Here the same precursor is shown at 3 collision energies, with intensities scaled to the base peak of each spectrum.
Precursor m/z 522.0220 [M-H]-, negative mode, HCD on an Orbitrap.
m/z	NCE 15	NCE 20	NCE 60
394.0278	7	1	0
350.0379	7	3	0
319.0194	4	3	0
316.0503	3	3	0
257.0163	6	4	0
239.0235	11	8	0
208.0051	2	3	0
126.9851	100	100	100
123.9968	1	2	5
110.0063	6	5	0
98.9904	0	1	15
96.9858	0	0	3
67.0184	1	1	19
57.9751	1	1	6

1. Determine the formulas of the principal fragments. 98.9904 C4H3OS-; 67.0184 C4H3O-
2. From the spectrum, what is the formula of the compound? C19H17N5O7S3
3. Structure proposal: CON=C(C(=O)NC1C(=O)N2C(C(=O)O)=C(CSC(=O)c3ccco3)CSC12)c1csc(N)n1
4. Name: Ceftiofur
